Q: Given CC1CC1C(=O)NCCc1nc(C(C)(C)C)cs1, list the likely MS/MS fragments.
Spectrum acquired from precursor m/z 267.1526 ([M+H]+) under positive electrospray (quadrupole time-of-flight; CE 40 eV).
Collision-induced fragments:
ProductMz;intensity %;ion
83.0492;10;C5H7O+
112.0217;3;C5H6NS+
152.0534;8;C8H10NS+
153.0611;23;C8H11NS+
156.0847;10;C8H14NS+
168.0848;100;C9H14NS+
170.0812;5;
185.1107;2;C9H17N2S+
